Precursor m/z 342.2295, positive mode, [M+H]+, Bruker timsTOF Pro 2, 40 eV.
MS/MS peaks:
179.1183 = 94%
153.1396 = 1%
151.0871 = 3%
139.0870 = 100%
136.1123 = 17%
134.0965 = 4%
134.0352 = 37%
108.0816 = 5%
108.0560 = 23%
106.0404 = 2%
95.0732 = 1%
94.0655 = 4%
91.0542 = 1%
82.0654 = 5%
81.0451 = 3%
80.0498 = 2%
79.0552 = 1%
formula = C19H27N5O
smiles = C#CCCN1CCC(NC(=O)Nc2cc(C#N)cn2C(C)(C)C)CC1
